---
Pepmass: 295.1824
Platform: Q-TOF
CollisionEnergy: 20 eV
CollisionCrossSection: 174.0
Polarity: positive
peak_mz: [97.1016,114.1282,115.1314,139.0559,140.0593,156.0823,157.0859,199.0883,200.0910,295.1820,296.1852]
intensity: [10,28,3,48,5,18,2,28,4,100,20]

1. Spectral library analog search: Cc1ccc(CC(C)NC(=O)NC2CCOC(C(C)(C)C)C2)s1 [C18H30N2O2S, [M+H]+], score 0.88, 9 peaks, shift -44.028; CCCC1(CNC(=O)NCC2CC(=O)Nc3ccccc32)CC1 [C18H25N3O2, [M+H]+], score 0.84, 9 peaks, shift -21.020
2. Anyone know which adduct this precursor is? [M+H]+
3. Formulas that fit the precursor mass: C17H27O2P (+0.9 ppm), C13H24F2N2O3 (-1.3 ppm), C16H23FN2O2 (+2.6 ppm), C14H28FO3P (-3.0 ppm), C11H24ClFN6 (+5.5 ppm); 14 CHNOPSFCl formulas within 10 ppm
4. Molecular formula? C16H23FN2O2
5. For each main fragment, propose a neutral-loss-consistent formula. 199.0883 C9H12FN2O2+, 156.0823 C8H11FNO+, 139.0559 C8H8FO+, 114.1282 C7H16N+, 97.1016 C7H13+
6. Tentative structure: COc1cc(F)cc(CNC(=O)NC2CCCC(C)C2)c1
7. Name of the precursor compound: 3-[(3-fluoro-5-methoxyphenyl)methyl]-1-(3-methylcyclohexyl)urea
